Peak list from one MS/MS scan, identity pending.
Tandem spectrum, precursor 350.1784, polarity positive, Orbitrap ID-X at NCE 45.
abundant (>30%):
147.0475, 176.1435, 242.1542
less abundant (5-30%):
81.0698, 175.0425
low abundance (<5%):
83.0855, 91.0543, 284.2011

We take [M+H]+, so the intact neutral weighs 350.1784 - 1.0073 = 349.1711 Da.
Accurate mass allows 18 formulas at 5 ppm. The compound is C19H27NO3S (-0.1 ppm, 7 rings plus double bonds).
Reading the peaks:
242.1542 C16H20NO+, loss of C3H8O2S
176.1435 C12H18N+, loss of C7H10O3S
175.0425 C7H11O3S+, loss of C12H17N
147.0475 C6H11O2S+, loss of C13H17NO
81.0698 C6H9+, loss of C13H19NO3S
Substructure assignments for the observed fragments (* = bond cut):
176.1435 *N1CCC(Cc2ccccc2)CC1
175.0425 *C(=O)CC1CCCS(=O)(=O)C1
147.0475 *CC1CCCS(=O)(=O)C1
Result: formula C19H27NO3S, SMILES O=C(CC1CCCS(=O)(=O)C1)N1CCC(Cc2ccccc2)CC1
